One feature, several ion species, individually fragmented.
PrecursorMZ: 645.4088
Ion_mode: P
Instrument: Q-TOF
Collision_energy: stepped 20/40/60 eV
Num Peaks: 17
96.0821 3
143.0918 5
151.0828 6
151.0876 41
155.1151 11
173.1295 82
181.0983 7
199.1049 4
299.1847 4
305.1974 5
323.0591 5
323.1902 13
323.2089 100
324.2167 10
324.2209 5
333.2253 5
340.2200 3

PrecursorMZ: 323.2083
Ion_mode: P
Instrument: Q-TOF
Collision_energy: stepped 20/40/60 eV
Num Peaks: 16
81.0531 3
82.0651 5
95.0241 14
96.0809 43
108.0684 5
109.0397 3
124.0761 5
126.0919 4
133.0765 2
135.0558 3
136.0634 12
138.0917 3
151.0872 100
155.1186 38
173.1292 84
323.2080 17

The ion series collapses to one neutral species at 322.2008 from 645.4088 as [2M+H]+; 322.2010 from 323.2083 as [M+H]+.
Anyone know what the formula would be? C16H26N4O3. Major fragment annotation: from the [M+H]+ precursor, 173.1292 C8H17N2O2+, 155.1186 C8H15N2O+, 151.0872 C8H11N2O+, 96.0809 C6H10N+, 95.0241 C4H3N2O+. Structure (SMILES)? CNC(=O)CC1(O)CCCN(C(=O)c2c[nH]nc2C(C)(C)C)C1. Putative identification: 2-[1-(3-tert-butyl-1H-pyrazole-4-carbonyl)-3-hydroxypiperidin-3-yl]-N-methylacetamide.
